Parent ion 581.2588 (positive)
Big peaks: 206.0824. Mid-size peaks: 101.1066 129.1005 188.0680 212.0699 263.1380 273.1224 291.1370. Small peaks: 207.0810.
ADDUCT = [2M+H]+
FORMULA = C15H18N2O4
FRAGMENTS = 273.1224 C15H17N2O3+, 263.1380 C14H19N2O3+, 206.0824 C11H12NO3+, 129.1005 C6H13N2O+, 101.1066 C5H13N2+
GROUPS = carboxylic acid; amide; lactam; benzene ring; piperazine
SMILES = C1(C)(C)C(=O)NCCN1C(=O)Cc1cccc(C(=O)O)c1
INSTRUMENT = Bruker timsTOF Pro 2
COLLISION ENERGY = 60 eV
CCS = 231.4
